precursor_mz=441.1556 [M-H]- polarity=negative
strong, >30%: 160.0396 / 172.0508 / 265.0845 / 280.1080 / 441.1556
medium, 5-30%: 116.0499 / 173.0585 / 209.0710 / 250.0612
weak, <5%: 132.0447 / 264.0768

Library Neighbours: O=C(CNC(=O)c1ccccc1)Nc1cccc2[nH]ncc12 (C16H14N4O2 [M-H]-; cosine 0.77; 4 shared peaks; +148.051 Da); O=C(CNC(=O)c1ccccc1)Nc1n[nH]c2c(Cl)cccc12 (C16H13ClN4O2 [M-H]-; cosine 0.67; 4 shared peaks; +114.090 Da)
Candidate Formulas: C14H23F4N8O2P (+2.5 ppm), C25H22N4O4 (-2.8 ppm), C20H25F3N4O2S (-4.9 ppm); 112 CHNOPSFCl formulas within 5 ppm
Formula: C25H22N4O4
Fragments: 280.1080 C16H14N3O2-, 172.0508 C9H6N3O-, 160.0396 C9H6NO2-
Smiles: c1c(NC(=O)CNC(=O)c2ccccc2)ccc2nc(C)n(-c3ccc(OC)cc3)c(=O)c12
Instrument: Orbitrap ID-X
Collision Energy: merged NCE 20/30/60
